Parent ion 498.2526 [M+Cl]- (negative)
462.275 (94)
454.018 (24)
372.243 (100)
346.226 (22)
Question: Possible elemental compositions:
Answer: C28H37N3O3 (-0.6 ppm), C20H41N5O5S (+0.8 ppm), C21H37N9OS (-2.1 ppm); 36 CHNOPSFCl formulas within 5 ppm
Question: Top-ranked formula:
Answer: C28H37N3O3
Question: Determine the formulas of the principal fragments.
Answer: 462.275 C28H36N3O3-
Question: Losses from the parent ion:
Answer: ClH (hydrogen chloride) to 462.275
Question: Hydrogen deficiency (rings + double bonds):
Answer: 12
Question: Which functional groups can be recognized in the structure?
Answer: carboxylic acid, tertiary amine, benzene ring, piperidine, imidazole
Question: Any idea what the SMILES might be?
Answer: c1ccc2nc(C3CCN(CCc4ccc(C(C)(C)C(=O)O)cc4)CC3)n(CCOCC)c2c1
Question: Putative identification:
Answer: Bilastine
Question: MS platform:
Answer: Orbitrap ID-X
Question: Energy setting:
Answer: 20% (normalized)
